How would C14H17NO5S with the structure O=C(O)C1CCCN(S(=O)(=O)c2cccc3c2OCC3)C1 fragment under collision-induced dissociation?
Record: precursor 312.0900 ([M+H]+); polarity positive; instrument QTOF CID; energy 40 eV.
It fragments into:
m/z 82.0652 (48) = C5H8N+
m/z 84.0809 (32) = C5H10N+
m/z 91.0546 (699) = C7H7+
m/z 98.0606 (34) = C5H8NO+
m/z 107.0498 (43) = C7H7O+
m/z 119.0497 (930) = C8H7O+
m/z 135.0444 (303)
m/z 183.0114 (999) = C8H7O3S+
m/z 185.0088 (64)
m/z 212.0377 (58) = C9H10NO3S+
m/z 214.1228 (80)
m/z 266.0840 (57) = C13H16NO3S+
CCS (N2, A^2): 161.3
